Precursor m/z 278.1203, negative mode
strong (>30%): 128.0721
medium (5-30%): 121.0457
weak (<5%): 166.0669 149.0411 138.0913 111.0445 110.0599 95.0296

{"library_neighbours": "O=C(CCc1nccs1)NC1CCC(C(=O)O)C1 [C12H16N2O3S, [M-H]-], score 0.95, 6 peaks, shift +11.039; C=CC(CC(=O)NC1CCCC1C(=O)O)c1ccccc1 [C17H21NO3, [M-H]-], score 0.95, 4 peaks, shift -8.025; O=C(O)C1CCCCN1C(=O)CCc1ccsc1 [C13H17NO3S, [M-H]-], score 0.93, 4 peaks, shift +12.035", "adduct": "[M-H]-", "candidate_formulas": "C15H18FNO3 (+1.8 ppm), C12H19F2NO4 (-2.3 ppm), C10H18F5NO2 (+6.5 ppm), C10H21N3O4S (+8.2 ppm); 17 CHNOPSFCl formulas within 10 ppm", "formula": "C15H18FNO3", "fragments": "166.0669 C9H9FNO-, 149.0411 C9H6FO-, 128.0721 C6H10NO2-, 121.0457 C8H6F-, 95.0296 C6H4F-", "groups": "carboxylic acid; amide; benzene ring; aryl fluoride", "smiles": "c1cc(CCC(=O)NC2CCC(C(=O)O)C2)ccc1F", "name": "3-[3-(4-fluorophenyl)propanamido]cyclopentane-1-carboxylic acid", "instrument": "Bruker timsTOF Pro 2", "collision_energy": "40 eV", "ccs": "166.2"}
